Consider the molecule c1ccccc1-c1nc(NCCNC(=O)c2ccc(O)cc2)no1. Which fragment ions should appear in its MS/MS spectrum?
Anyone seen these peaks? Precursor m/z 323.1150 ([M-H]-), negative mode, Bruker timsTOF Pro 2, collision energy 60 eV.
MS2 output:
dominant (30-100%): [145.0411 [C8H5N2O-], 93.0348 [C6H5O-]]
intermediate (5-30%): [118.0294 [C7H4NO-], 102.0356 [C7H4N-]]
minor (0-5%): [77.0398 [C6H5-]]
Collision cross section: 187.1
